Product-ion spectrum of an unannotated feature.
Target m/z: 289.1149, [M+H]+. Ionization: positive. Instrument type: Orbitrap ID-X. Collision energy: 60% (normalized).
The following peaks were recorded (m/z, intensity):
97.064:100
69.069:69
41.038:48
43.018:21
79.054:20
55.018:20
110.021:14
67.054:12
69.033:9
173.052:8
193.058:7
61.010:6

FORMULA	C13H15F3N2O2
SMILES	CC1(C)CC1C(=O)Nc1cccn(CC(F)(F)F)c1=O
